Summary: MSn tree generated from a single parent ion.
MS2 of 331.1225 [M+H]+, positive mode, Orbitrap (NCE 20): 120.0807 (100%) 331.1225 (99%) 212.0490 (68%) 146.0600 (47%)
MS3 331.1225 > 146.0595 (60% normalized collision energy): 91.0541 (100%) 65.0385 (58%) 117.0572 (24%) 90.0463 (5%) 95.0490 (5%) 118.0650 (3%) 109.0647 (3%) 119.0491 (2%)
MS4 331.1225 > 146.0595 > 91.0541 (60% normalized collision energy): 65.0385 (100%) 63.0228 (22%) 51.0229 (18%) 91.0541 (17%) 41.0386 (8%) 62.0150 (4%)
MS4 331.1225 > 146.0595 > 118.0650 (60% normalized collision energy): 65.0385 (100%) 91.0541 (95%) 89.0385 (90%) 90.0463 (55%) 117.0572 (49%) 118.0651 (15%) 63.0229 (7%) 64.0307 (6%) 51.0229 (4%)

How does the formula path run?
C16H19N4O2S+ -(C7H11N3OS)-> C9H8NO+ -(C2HNO)-> C7H7+
C16H19N4O2S+ -(C7H11N3OS)-> C9H8NO+ -(CO)-> C8H8N+
formula	C16H18N4O2S
smiles	O=C(Nc1nnc(C2CCOCC2)s1)N1Cc2ccccc2C1
